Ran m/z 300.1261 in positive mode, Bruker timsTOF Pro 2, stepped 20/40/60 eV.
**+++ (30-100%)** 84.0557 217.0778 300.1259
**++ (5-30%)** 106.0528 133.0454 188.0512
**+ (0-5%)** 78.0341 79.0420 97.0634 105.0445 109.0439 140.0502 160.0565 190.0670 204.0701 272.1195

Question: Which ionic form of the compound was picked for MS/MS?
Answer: [M+H]+
Question: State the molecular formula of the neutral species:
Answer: C15H14FN5O
Question: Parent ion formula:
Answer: C15H15FN5O+
Question: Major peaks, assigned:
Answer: 217.0778 C12H10FN2O+; 188.0512 C11H7FNO+; 109.0439 C7H6F+; 84.0557 C3H6N3+
Question: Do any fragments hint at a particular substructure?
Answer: 109.0439 = fluorobenzyl
Question: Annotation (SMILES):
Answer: n1ncc(CNc2ccc(Oc3ccc(F)cc3)cn2)n1C
